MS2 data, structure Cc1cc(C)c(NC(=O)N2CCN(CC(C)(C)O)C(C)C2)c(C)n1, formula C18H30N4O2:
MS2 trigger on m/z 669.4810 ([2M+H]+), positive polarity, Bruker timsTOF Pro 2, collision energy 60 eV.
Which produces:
Big peaks: 163.088 | Mid-size peaks: 155.155 173.166
Ion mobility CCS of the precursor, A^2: 281.2
